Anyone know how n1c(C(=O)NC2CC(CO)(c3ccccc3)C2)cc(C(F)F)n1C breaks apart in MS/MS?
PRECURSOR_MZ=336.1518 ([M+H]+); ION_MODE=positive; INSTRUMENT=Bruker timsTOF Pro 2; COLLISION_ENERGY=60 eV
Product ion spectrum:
91.054 999 C7H7+
159.037 621 C6H5F2N2O+
128.062 227 C5H7FN3+
77.039 113 C6H5+
115.055 64 C9H7+
127.054 44 C10H7+
81.045 40 C4H5N2+
65.039 38 C5H5+
105.034 37
80.037 23 C4H4N2+
